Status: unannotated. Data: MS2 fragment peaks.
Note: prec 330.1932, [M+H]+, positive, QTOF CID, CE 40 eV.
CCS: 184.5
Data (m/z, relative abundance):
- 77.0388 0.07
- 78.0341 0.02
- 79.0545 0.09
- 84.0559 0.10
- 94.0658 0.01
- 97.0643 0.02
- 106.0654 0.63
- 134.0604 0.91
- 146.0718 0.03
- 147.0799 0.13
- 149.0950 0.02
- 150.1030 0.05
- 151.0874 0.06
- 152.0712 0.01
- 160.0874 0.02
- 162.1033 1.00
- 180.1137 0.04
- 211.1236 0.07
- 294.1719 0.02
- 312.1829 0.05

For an [M+H]+ ion, the uncharged species has mass 330.1932 - 1.0073 = 329.1859 Da.
Formula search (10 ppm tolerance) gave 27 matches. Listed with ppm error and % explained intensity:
C14H24FN5O3 -1.2 ppm, 93%
C17H23N5O2 +2.3 ppm, 99%
C15H28N3O3P -2.7 ppm, 93%
Highest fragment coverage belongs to C17H23N5O2, which deviates by +2.3 ppm and has RDBE 9.
The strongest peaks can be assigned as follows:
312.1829 C17H22N5O+, loss of water (H2O)
211.1236 C14H15N2+, loss of C3H9N3O2
162.1033 C9H12N3+, loss of C8H12N2O2
151.0874 C8H11N2O+, loss of C9H13N3O
134.0604 C8H8NO+, loss of C9H16N4O
106.0654 C7H8N+, loss of C10H16N4O2
84.0559 C3H6N3+, loss of C14H18N2O2
79.0545 C6H7+, loss of C11H17N5O2
77.0388 C6H5+, loss of C11H19N5O2
Everything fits 5-ethyl-N-{[(1R,2R,4S)-2-hydroxy-4-(4-methyl-4H-1,2,4-triazol-3-yl)cyclopentyl]methyl}pyridine-3-carboxamide, C17H23N5O2, SMILES CCc1cncc(C(=O)NCC2CC(c3nncn3C)CC2O)c1.
